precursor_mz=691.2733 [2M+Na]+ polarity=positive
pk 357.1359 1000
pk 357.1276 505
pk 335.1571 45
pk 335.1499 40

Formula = C19H18N4O2
Instrument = Bruker timsTOF Pro 2
Collision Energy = 40 eV
Ccs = 256.5
